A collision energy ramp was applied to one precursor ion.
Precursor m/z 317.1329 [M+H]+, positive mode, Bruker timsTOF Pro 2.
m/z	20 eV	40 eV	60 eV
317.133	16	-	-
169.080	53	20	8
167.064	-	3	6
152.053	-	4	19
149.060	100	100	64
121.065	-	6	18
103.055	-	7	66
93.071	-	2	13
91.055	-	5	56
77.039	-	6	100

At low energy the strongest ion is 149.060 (C9H9O2+), but at high energy 77.039 (C6H5+) outgrows it.
Determine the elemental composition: C17H20N2O2S. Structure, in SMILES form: CCc1cc(C(=O)N2CCC(c3nccs3)CC2)ccc1O.
